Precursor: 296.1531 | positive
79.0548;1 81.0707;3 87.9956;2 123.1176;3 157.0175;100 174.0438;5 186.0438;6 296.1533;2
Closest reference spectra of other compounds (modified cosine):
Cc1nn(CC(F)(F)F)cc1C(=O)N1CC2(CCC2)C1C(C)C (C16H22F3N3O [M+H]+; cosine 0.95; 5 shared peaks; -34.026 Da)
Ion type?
[M+H]+
Neutral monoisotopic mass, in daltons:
295.1451
Provide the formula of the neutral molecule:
C15H22ClN3O
Inferred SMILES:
Cc1c(Cl)c(C(=O)N2CC3(CCC3)C2C(C)C)nn1C
Which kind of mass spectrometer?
Bruker timsTOF Pro 2
CE:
20/40/60 eV combined
Collision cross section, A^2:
168.5
